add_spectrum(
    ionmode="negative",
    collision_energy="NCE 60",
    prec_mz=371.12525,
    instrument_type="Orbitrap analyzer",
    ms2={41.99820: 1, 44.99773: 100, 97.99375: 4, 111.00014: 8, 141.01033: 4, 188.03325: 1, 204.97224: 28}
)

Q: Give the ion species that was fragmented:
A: [M+HCOO]-
Q: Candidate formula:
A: C18H18N2O4
Q: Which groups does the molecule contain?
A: methoxy, urea, benzene ring, furan
Q: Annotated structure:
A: COc1ccc(CNC(=O)NCc2ccc(-c3ccco3)o2)cc1
